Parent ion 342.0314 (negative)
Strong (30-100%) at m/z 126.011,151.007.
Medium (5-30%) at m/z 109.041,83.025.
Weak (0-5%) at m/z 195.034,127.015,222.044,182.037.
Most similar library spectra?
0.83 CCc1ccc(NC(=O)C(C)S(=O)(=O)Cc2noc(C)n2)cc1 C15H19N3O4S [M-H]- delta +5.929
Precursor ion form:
[M-H]-
Give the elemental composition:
C13H14ClN3O4S
Name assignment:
N-(4-chlorophenyl)-2-[(5-methyl-1,2,4-oxadiazol-3-yl)methanesulfonyl]propanamide
Predicted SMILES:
Cc1nc(CS(=O)(=O)C(C)C(=O)Nc2ccc(Cl)cc2)no1
Which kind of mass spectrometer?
Bruker timsTOF Pro 2
Which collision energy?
40 eV
CCS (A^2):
182.4
